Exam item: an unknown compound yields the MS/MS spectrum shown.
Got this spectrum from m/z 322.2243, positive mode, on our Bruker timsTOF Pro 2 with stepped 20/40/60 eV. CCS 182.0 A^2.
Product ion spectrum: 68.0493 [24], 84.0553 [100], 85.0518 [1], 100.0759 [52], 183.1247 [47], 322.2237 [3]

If [M+H]+ is correct, the neutral compound is 322.2243 - 1.0073 = 321.2170 Da.
10 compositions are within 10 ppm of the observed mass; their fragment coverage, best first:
C16H27N5O2 +1.7 ppm, 100%
C13H28FN5O3 -1.9 ppm, 100%
C14H26F3N5 +9.3 ppm, 100%
C11H25F2N9 -9.6 ppm, 100%
Fragment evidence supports C16H27N5O2 and C14H26F3N5 equally; accepted formula C16H27N5O2 at +1.7 ppm with RDBE 6.
Explaining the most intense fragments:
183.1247 C8H15N4O+, loss of C8H13NO
100.0759 C5H10NO+, loss of C11H18N4O
84.0553 C3H6N3+, loss of C13H22N2O2
68.0493 C4H6N+, loss of C12H22N4O2
This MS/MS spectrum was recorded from COC1CC(c2nncn2C)N(C(=O)NC(C)C2CCCC2)C1, which has the formula C16H27N5O2.
